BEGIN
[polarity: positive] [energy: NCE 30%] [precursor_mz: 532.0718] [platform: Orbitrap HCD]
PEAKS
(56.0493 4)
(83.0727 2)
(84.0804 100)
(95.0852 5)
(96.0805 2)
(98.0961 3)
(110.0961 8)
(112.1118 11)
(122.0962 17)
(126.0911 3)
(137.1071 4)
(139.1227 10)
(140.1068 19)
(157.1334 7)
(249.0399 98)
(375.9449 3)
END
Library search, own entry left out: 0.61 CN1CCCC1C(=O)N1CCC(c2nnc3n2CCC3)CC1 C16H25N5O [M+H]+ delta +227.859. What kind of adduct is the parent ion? [M+H]+. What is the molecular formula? C21H21F3IN3O2. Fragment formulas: 249.0399 C13H6F3NO+; 140.1068 C8H14NO+; 84.0804 C5H10N+. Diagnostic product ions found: 84.0804 = tetrahydropyridinium (piperidine type). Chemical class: Benzene and substituted derivatives / Benzoic acids and derivatives. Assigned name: Cobimetinib. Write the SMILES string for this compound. O=C(c1ccc(F)c(F)c1Nc1ccc(I)cc1F)N1CC(O)(C2CCCCN2)C1.
